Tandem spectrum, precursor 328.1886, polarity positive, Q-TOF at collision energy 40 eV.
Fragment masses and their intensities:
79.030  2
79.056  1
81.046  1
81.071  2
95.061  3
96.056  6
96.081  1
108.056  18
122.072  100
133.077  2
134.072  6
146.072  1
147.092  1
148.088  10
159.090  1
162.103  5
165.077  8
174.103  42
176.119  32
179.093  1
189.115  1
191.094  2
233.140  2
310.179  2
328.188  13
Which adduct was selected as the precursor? [M+H]+. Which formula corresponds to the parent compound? C16H21N7O. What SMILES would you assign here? CNC(=O)c1ccc(NCC2CCCN(c3ncccn3)C2)nn1.
